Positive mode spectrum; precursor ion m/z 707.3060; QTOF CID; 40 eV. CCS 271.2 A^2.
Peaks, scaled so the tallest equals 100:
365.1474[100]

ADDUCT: [2M+Na]+
FORMULA: C19H22N2O4
